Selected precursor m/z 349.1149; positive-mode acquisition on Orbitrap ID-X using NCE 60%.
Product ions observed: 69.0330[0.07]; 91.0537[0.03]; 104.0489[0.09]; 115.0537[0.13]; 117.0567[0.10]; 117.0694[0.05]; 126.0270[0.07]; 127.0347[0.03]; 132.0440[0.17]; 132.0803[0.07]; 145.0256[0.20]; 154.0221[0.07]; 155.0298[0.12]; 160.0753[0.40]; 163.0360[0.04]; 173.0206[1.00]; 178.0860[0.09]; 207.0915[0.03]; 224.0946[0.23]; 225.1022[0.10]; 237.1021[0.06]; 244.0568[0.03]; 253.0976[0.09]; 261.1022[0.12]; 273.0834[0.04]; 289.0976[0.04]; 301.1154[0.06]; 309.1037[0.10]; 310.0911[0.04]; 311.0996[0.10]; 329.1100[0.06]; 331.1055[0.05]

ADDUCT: [M+H]+
NEUTRAL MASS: 348.1086
FRAGMENTS: 224.0946 C14H12N2O+; 173.0206 C8H4F3O+; 160.0753 C10H10NO+; 145.0256 C7H4F3+; 132.0440 C8H6NO+
FORMULA: C18H15F3N2O2
SMILES: O=C(Nc1cccc(N2CCCC2=O)c1)c1ccc(C(F)(F)F)cc1
